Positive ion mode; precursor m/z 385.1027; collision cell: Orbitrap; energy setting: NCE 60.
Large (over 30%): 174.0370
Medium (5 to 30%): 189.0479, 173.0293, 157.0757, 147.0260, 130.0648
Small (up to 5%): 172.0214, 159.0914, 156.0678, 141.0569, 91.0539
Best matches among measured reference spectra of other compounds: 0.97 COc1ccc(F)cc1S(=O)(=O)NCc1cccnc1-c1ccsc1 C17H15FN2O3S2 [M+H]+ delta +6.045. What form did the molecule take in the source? [M+H]+. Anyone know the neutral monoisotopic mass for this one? 384.0966. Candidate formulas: C13H23ClFN4O2PS (+0.6 ppm), C18H11F3N6O (+2.0 ppm), C10H18F2N8O2S2 (-2.1 ppm), C20H20N2O2S2 (-3.1 ppm), C15H23F2O5PS (-4.6 ppm); 89 CHNOPSFCl formulas within 5 ppm. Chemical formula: C20H20N2O2S2. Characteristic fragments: 91.0539 = benzyl/tropylium. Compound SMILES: O=S(=O)(NCc1cccnc1-c1cccs1)c1ccc2c(c1)CCCC2.
